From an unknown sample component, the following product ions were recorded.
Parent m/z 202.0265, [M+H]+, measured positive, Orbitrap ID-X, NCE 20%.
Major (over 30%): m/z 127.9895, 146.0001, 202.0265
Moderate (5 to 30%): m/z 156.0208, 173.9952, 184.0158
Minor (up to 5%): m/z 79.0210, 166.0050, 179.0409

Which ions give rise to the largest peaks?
184.0158 C8H7ClNO2+, 173.9952 C6H5ClNO3+, 166.0050 C8H5ClNO+, 156.0208 C7H7ClNO+, 146.0001 C5H5ClNO2+, 127.9895 C5H3ClNO+
Which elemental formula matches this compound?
C8H8ClNO3
Calc. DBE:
5
What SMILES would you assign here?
CCOc1ccc(Cl)c(C(=O)O)n1
